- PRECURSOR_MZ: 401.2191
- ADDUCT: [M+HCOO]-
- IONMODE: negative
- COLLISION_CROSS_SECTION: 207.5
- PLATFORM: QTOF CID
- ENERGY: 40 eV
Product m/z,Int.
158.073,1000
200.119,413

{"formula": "C20H28N4O2", "smiles": "CC(C)n1nc(-c2ccccc2)cc1NC(=O)NC1CCC(CO)CC1", "name": "3-[3-phenyl-1-(propan-2-yl)-1H-pyrazol-5-yl]-1-[(1s,4s)-4-(hydroxymethyl)cyclohexyl]urea"}
